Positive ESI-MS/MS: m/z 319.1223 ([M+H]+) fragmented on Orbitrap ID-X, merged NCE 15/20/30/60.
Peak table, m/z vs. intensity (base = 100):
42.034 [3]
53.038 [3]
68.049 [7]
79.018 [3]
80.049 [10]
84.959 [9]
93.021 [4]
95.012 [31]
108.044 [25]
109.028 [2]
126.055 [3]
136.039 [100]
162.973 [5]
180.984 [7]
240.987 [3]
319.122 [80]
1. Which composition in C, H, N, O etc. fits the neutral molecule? C15H18N4O2S
2. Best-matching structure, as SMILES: O(C)c1ccc(C(=O)N2CCN(c3nc(C)cs3)CC2)cn1
